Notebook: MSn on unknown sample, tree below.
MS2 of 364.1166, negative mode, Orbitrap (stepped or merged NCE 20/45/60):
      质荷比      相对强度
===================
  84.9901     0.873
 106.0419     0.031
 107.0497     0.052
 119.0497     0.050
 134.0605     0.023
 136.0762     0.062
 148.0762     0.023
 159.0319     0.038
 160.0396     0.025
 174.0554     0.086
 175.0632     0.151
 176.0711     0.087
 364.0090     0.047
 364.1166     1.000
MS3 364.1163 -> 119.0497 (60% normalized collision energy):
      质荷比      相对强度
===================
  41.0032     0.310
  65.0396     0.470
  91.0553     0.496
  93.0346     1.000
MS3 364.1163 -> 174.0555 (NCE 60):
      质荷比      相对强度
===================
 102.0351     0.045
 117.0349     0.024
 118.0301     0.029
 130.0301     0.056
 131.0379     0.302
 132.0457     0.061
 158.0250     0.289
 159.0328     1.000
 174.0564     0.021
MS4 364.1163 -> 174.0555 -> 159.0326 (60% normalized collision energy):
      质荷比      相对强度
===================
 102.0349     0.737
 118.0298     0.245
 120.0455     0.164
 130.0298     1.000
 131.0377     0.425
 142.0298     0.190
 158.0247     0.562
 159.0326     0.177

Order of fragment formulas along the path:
C19H17F3NO3- -(C11H10F3NO2)-> C8H7O-
C19H17F3NO3- -(C9H9F3O)-> C10H8NO2- -(CH3)-> C9H5NO2-
Q: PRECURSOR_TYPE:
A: [M-H]-
Q: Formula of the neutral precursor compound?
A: C19H18F3NO3
Q: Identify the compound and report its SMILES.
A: CN(Cc1cccc(O)c1)C(=O)C1CC1c1ccccc1OC(F)(F)F
